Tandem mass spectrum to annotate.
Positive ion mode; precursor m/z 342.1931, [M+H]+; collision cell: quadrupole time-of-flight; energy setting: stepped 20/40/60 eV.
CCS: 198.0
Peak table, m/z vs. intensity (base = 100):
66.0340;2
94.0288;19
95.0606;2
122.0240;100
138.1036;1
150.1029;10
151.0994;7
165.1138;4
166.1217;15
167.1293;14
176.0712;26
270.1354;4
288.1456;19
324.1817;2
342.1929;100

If [M+H]+ is correct, the neutral compound is 342.1931 - 1.0073 = 341.1858 Da.
Elemental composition C18H23N5O2 (+1.9 ppm, RDBE 10), picked from 33 formulas within 10 ppm.
Fragments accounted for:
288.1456 C14H18N5O2+, loss of C4H6
176.0712 C10H10NO2+, loss of C8H14N4
167.1293 C8H15N4+, loss of C10H9NO2
151.0994 C7H11N4+, loss of C11H13NO2
150.1029 C8H12N3+, loss of C10H12N2O2
122.0240 C6H4NO2+, loss of C12H20N4
94.0288 C5H4NO+, loss of C13H20N4O
Structural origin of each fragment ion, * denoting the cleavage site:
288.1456 *Oc1ccc(C(=O)NCc2cc(C)nc(N(C)C)n2)cn1
176.0712 *C(=O)c1ccc(OCC2CC2)nc1
167.1293 *NCc1cc(C)nc(N(C)C)n1
150.1029 *Cc1cc(C)nc(N(C)C)n1
The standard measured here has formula C18H23N5O2 and structure Cc1cc(CNC(=O)c2ccc(OCC3CC3)nc2)nc(N(C)C)n1.
